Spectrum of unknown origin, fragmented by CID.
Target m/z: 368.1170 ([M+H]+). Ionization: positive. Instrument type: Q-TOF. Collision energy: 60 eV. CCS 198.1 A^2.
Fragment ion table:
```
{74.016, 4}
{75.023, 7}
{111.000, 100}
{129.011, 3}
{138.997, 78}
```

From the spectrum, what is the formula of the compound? C20H18ClN3O2. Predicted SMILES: O=C(Nc1ccc(C#N)cc1)C1CCN(C(=O)c2ccc(Cl)cc2)CC1.
